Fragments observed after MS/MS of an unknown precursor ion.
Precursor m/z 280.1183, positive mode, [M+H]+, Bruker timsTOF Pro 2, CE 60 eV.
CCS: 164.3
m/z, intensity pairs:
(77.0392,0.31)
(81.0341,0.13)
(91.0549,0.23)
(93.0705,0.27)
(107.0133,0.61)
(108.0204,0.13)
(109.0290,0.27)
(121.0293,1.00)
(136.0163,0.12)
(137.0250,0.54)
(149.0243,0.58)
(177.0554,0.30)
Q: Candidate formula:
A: C14H17NO5
Q: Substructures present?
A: ester, amide, methoxy, benzene ring
Q: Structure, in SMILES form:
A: C(CC(=O)OC)NC(=O)c1ccc2c(c1)OCCCO2
Q: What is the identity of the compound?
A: methyl 3-[(3,4-dihydro-2H-1,5-benzodioxepin-7-yl)formamido]propanoate
